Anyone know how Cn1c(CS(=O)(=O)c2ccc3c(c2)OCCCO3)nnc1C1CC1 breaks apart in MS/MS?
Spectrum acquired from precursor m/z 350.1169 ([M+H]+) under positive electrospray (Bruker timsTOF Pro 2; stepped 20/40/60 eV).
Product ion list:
81.045  17 | 96.068  8 | 122.072  48 | 136.087  57 | 137.095  51 | 152.082  7 | 197.027  11 | 350.118  100
CCS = 184.3
